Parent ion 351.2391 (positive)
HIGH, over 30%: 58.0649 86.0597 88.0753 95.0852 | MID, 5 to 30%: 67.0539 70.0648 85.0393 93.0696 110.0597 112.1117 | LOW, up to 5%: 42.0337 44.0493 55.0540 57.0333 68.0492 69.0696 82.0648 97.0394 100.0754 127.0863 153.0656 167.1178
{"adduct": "[M+H]+", "candidate_formulas": "C18H30N4O3 (+0.1 ppm), C18H38O2S2 (+1.4 ppm), C13H31ClN8O (+2.5 ppm), C12H31N8O2P (+3.0 ppm), C16H35N2O4P (-4.6 ppm); 10 CHNOPSFCl formulas within 5 ppm", "formula": "C18H30N4O3", "smiles": "CCc1onc(C)c1NC(=O)NCC1(N2CCOCC2)CCCCC1", "instrument": "Orbitrap ID-X", "collision_energy": "60% (normalized)"}
